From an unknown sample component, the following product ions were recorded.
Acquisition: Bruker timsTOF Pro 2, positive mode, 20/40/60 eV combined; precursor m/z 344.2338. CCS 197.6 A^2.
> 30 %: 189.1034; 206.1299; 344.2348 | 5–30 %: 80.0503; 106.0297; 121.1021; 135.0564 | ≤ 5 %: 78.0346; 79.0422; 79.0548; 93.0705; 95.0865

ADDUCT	[M+H]+
FORMULA	C20H29N3O2
SMILES	c1(C(=O)N2CCC(NC(=O)CCC3CCCCC3)CC2)ccncc1
